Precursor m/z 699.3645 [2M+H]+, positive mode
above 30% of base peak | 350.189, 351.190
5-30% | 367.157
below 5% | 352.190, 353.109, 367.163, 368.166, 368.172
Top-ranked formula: C21H23N3O2. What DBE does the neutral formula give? 12. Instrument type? Bruker timsTOF Pro 2. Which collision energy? 20 eV. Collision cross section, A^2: 260.3.
